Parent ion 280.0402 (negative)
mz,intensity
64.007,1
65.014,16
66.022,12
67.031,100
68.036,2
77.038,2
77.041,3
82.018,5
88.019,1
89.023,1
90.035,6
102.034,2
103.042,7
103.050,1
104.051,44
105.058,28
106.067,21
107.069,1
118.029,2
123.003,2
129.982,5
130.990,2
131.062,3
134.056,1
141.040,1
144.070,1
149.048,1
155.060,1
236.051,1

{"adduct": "[M-H]-", "neutral_mass": "281.0470", "candidate_formulas": "C7H14ClF2NO6 (-1.0 ppm), C11H11N3O4S (+1.6 ppm), C10H16ClNO4S (-4.9 ppm), C6H11F4N3O3S (+6.2 ppm), C11H14ClF2NOS (+7.9 ppm); 45 CHNOPSFCl formulas within 10 ppm", "formula": "C11H11N3O4S", "fragments": "105.058 C7H7N-, 104.051 C7H6N-, 67.031 C3H3N2-", "smiles": "Cc1cc(NS(=O)(=O)c2cn[nH]c2)ccc1C(=O)O", "instrument": "Bruker timsTOF Pro 2", "collision_energy": "60 eV", "ccs": "161.1"}
